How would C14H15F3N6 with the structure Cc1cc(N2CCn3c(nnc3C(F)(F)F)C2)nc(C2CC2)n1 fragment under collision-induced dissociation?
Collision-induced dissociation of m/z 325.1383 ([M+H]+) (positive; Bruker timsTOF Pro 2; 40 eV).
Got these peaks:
m/z:
133.0765 160.0876 162.1032 174.1033 176.1188 188.1190 200.1179 297.1076 297.1325 325.1388
Relative intensity:
40 13 55 34 19 43 17 14 25 100
